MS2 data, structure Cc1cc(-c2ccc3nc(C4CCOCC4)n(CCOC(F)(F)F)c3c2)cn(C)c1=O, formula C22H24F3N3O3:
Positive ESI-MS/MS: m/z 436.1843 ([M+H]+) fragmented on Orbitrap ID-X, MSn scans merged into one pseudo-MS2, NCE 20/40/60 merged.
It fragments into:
strong (>30%): 266.129 [C16H16N3O+] 279.137 436.185 [C22H25F3N3O3+]
medium (5-30%): 55.054 [C4H7+] 209.107 [C14H13N2+] 222.103 [C14H12N3+] 250.134 [C16H16N3+] 251.142 252.113 [C15H14N3O+] 253.121 265.121 277.121 278.129 [C17H16N3O+] 290.129 [C18H16N3O+] 292.145 [C18H18N3O+] 304.145 [C19H18N3O+] 305.152 306.160 [C19H20N3O+] 378.143 [C19H19F3N3O2+] 418.174 [C22H23F3N3O2+]
